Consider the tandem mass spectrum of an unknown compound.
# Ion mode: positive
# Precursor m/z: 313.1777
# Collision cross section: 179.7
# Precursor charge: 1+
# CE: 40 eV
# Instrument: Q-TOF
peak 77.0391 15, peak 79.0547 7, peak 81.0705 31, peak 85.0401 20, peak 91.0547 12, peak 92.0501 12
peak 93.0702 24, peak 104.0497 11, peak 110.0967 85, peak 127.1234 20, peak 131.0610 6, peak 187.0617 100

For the [M+H]+ case the neutral comes to 313.1777 - 1.0073 = 312.1704 Da.
Formula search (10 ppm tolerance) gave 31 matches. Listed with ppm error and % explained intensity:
C16H20N6O +1.8 ppm, 100%
C13H21FN6O2 -1.9 ppm, 71%
C16H28N2S2 +3.3 ppm, 93%
C14H25N4O2P -3.5 ppm, 71%
C13H24N6OS -9.0 ppm, 71%
Since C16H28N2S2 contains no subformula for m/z 85.0401, and C16H20N6O yields C3H5N2O+, the latter is preferred.
Fragments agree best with C16H20N6O, which has 10 rings plus double bonds and a +1.8 ppm error.
Subformula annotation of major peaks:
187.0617 C9H7N4O+, loss of C7H14N2
127.1234 C7H15N2+, loss of C9H6N4O
110.0967 C7H12N+, loss of C9H9N5O
93.0702 C7H9+, loss of C9H12N6O
85.0401 C3H5N2O+, loss of C13H16N4
81.0705 C6H9+, loss of C10H12N6O
77.0391 C6H5+, loss of C10H16N6O; phenyl
Annotation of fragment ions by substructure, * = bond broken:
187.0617 *C(=O)Nc1cnn(-c2ccccc2)n1
127.1234 *N1CC(N)C2(CCC2)C1
77.0391 *c1ccccc1
Confirmed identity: 8-amino-N-(2-phenyl-2H-1,2,3-triazol-4-yl)-6-azaspiro[3.4]octane-6-carboxamide, C16H20N6O, NC1CN(C(=O)Nc2cnn(-c3ccccc3)n2)CC12CCC2
